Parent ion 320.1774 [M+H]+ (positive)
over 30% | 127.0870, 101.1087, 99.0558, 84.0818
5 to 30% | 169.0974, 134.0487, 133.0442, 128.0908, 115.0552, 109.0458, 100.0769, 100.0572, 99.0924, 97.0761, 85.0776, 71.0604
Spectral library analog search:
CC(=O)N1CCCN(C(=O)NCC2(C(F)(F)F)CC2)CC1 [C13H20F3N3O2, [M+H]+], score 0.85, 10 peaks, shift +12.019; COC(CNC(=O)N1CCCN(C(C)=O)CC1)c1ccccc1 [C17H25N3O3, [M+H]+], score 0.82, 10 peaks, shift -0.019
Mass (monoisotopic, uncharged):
319.1696
Top-ranked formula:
C17H22FN3O2
Which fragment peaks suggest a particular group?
109.0458 = fluorobenzyl
Any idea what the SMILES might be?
CC(=O)N1CCCN(C(=O)NC2CC2c2cccc(F)c2)CC1
Which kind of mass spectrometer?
Bruker timsTOF Pro 2
Energy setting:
60 eV
CCS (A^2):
174.3
